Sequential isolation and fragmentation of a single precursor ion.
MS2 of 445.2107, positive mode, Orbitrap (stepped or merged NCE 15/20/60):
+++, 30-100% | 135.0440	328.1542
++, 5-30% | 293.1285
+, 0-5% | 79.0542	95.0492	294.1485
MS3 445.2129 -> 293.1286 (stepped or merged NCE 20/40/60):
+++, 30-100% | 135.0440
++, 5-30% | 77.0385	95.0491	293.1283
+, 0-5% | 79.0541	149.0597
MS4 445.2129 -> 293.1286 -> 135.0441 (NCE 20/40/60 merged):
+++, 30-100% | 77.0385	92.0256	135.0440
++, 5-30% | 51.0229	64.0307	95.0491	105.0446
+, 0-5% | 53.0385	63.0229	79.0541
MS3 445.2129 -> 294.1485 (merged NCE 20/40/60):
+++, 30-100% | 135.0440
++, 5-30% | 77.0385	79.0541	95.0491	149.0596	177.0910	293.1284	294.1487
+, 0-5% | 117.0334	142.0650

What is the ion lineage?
C27H29N2O4+ -(C9H12O2)-> C18H17N2O2+ -(C10H10N2)-> C8H7O2+
C27H29N2O4+ -(C8H9NO2)-> C19H20NO2+
Q: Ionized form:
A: [M+H]+
Q: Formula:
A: C27H28N2O4
Q: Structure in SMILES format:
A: CCOc1ccc(C(CNC(=O)c2ccccc2OC)c2c[nH]c3ccccc23)cc1OC
